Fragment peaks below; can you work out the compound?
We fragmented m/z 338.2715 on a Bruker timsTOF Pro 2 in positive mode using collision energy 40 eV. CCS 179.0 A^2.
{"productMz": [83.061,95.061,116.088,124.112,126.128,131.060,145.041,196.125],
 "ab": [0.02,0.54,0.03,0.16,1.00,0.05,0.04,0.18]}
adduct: [M+H]+
formula: C18H32FN5
smiles: n1ccn(C)c1CN1CC(F)CC1CNC(C)C1CCN(C)CC1
